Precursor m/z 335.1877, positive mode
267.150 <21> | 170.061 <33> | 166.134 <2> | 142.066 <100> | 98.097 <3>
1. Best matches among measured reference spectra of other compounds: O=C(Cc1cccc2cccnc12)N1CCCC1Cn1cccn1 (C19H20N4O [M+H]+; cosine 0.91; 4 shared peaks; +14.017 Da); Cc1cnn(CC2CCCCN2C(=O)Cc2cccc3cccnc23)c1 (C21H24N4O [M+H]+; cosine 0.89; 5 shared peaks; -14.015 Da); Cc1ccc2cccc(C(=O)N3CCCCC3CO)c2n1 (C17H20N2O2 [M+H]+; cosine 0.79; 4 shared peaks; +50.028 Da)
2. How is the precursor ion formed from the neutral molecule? [M+H]+
3. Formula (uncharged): C20H22N4O
4. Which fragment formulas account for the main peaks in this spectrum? 267.150 C17H19N2O+, 170.061 C11H8NO+, 142.066 C10H8N+
5. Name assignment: 1-{2-[(1H-pyrazol-1-yl)methyl]piperidin-1-yl}-2-(quinolin-8-yl)ethan-1-one
6. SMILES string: O=C(Cc1cccc2cccnc12)N1CCCCC1Cn1cccn1
7. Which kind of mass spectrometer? Bruker timsTOF Pro 2
8. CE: 40 eV
9. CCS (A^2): 173.6
